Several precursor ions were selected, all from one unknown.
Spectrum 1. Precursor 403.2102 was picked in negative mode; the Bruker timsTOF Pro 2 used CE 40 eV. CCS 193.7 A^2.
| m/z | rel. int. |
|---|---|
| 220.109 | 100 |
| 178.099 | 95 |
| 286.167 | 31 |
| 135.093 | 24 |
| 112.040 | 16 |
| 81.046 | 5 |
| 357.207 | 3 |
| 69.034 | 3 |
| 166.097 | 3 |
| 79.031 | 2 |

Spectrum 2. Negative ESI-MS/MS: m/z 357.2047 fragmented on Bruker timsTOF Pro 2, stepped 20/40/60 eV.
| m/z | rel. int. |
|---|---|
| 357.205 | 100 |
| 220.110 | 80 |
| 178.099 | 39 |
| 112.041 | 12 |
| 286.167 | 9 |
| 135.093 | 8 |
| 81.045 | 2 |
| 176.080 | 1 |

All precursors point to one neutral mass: 358.2120 from 403.2102 as [M+HCOO]-; 358.2120 from 357.2047 as [M-H]-.
Provide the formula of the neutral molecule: C18H26N6O2
Key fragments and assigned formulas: from the [M-H]- precursor, 286.167 C15H20N5O-, 220.110 C11H14N3O2-, 178.099 C9H12N3O-, 135.093 C8H11N2-, 112.041 C5H6NO2-
Top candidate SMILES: n1ccc(C2C(C(=O)NCc3cn(C)nc3C)CCC(=O)N2CC)n1C
